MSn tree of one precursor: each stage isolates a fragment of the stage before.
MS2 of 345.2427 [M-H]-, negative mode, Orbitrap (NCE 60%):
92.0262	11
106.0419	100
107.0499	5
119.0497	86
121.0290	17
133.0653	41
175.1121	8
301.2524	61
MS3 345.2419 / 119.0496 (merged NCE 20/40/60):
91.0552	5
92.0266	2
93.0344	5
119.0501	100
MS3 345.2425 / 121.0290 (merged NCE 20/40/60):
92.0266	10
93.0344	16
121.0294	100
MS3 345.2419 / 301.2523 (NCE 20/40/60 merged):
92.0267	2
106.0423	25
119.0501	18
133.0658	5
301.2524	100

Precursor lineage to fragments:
C22H33O3-, minus C14H26O2 gives C8H7O-
C22H33O3-, minus C15H28O gives C7H5O2-
C22H33O3-, minus CO2 gives C21H33O-
1. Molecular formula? C22H34O3
2. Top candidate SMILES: CCCCCCC=CCCCCCCCc1cccc(O)c1C(=O)O
3. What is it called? Ginkgolic acid
4. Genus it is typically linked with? Ginkgo
